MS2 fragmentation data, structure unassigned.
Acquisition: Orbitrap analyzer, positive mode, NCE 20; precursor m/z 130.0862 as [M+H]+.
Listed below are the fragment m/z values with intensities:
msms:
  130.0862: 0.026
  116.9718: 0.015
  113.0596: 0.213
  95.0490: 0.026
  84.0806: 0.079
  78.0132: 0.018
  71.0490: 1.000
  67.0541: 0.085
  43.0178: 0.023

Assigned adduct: [M+H]+. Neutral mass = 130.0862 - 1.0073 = 129.0789 Da.
Got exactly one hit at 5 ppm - C6H11NO2, -0.4 ppm error, RDBE 2.
Annotated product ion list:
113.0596 C6H9O2+, loss of ammonia (H3N)
84.0806 C5H10N+, loss of formic acid (or H2O + CO) (CH2O2)
71.0490 C4H7O+, loss of C2H5NO
67.0541 C5H7+, loss of CH5NO2
Confirmed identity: vigabatrin, C6H11NO2, C(=C)C(N)CCC(=O)O
Ontology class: Amino acids, peptides, and analogues
